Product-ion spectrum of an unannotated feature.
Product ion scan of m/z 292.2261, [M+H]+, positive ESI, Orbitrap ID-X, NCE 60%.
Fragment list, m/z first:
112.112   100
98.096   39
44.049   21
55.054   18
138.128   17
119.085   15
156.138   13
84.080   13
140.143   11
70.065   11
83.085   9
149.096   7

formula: C18H29NO2
smiles: Cc1cc(C)c(C)c(OCC(O)CN2CCCCC2C)c1
name: 3-(2-Methyl-1-piperidyl)-1-(2,3,5-trimethylphenoxy)-2-propanol
